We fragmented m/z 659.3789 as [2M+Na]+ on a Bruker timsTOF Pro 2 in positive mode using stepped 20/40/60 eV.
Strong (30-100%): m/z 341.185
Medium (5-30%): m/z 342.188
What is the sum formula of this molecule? C18H26N2O3.
